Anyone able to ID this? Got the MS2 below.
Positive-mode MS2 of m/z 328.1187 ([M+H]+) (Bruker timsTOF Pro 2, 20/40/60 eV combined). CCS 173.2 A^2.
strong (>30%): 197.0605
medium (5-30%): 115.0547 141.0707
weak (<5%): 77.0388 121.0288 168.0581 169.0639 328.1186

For [M+H]+ the neutral molecule weighs 328.1187 - 1.0073 = 327.1114.
Candidates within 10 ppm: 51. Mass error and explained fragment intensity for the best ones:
C18H17NO5 +2.3 ppm, 99%
C16H14FN5O2 -5.3 ppm, 100%
C12H18N5O4P +5.5 ppm, 100%
Candidate C18H17NO5 preferred (+2.3 ppm, RDBE 11); candidates such as C16H14FN5O2 achieve the same coverage only with more heteroatom kinds.
Peak-by-peak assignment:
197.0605 C13H9O2+, loss of C5H9NO3
141.0707 C11H9+, loss of C7H9NO5
Likely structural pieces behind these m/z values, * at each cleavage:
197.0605 *C(=O)c1ccccc1Oc1ccccc1
Confirmed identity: 4-(2-phenoxybenzoyl)morpholine-2-carboxylic acid, C18H17NO5, O=C(O)C1CN(C(=O)c2ccccc2Oc2ccccc2)CCO1
